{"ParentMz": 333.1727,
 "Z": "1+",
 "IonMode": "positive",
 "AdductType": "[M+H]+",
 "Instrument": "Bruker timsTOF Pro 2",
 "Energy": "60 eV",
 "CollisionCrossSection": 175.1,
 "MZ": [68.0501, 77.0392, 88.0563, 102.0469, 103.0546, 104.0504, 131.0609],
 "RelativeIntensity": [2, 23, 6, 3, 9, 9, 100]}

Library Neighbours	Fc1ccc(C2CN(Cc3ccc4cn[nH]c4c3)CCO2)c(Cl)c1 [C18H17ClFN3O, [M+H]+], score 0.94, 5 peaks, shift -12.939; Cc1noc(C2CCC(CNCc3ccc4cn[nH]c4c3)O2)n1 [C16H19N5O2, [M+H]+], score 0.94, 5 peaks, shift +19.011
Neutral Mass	332.1649
Formula	C17H21FN4O2
Fragments	131.0609 C8H7N2+, 104.0504 C4H7FNO+, 88.0563 C4H7FN+
Rdbe	9
Smiles	O=C(C1CC(F)CN1Cc1ccc2cn[nH]c2c1)N1CCOCC1
Name	6-{[(2S,4R)-4-fluoro-2-(morpholine-4-carbonyl)pyrrolidin-1-yl]methyl}-1H-indazole
